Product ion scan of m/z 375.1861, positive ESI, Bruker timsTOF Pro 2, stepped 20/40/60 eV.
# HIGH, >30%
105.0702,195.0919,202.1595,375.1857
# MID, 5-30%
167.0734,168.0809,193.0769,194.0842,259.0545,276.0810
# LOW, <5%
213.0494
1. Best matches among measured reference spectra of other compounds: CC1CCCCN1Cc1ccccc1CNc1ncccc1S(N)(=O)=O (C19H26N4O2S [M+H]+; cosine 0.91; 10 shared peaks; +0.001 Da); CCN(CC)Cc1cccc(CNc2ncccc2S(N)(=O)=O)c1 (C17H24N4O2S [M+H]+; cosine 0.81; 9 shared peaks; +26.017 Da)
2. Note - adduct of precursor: [M+H]+
3. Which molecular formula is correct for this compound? C19H26N4O2S
4. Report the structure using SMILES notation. CC1CCCN(Cc2ccccc2CNc2ncccc2S(N)(=O)=O)C1
